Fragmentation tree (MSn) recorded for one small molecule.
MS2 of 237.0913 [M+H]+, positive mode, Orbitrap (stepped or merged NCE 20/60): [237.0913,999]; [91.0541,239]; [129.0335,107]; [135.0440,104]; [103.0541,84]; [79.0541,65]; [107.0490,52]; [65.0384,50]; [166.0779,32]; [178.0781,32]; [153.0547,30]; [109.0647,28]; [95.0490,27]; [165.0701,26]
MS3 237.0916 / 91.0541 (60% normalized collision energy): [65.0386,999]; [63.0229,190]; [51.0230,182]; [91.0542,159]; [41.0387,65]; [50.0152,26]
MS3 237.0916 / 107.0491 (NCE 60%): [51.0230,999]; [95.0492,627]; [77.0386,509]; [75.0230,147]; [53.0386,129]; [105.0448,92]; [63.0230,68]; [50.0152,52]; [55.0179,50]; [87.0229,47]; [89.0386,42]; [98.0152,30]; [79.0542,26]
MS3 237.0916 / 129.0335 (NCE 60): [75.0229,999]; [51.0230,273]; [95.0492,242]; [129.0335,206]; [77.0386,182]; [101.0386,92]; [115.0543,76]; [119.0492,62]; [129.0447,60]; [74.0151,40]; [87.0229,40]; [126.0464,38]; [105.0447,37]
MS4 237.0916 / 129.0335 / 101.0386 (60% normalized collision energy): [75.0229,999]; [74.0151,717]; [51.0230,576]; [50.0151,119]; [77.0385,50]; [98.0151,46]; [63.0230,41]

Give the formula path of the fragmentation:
C16H13O2+, minus C7H8O gives C9H5O+, minus CO gives C8H5+
Formula	C16H12O2
Class	Flavones
Smiles	Cc1ccc2oc(-c3ccccc3)cc(=O)c2c1
Name	6-Methylflavone
